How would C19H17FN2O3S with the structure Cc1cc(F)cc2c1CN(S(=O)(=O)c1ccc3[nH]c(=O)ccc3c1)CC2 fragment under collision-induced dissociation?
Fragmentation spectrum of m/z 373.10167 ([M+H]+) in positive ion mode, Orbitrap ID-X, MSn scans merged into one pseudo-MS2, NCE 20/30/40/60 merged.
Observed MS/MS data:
[373.10101, 12] / [164.08702, 100] / [162.05494, 24] / [149.06351, 18] / [148.05567, 18] / [146.05993, 14]
[145.05197, 23] / [137.07607, 8]
